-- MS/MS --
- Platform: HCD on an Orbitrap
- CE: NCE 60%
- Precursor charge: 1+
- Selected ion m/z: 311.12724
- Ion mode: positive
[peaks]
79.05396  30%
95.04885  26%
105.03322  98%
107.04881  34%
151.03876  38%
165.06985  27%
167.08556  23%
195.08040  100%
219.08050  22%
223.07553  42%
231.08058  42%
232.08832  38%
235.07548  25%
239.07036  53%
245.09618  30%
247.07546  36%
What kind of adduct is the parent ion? [M+H]+. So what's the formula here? C19H18O4. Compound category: Benzenoids > Phenanthrenes and derivatives > Phenanthrols. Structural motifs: ketone, phenol, alcohol, benzene ring. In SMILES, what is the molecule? CC1Cc2ccc3c(c2C(O)C1)C(=O)c1cccc(O)c1C3O.
